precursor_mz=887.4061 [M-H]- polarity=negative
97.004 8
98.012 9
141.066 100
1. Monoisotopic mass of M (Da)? 888.4134
2. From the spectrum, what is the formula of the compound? C49H54F2N8O6
3. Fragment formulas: 141.066 C6H9N2O2-
4. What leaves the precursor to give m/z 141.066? C43H44F2N6O4
5. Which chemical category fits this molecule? Benzenoids > Fluorenes
6. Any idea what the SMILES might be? COC(=O)NC(C(=O)N1CC2(CC2)CC1c1ncc(-c2ccc3c(c2)C(F)(F)c2cc(-c4ccc5nc(C6C7CCC(C7)N6C(=O)C(NC(=O)OC)C(C)C)[nH]c5c4)ccc2-3)[nH]1)C(C)C
7. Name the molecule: Ledipasvir
8. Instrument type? Orbitrap ID-X
9. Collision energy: NCE 60
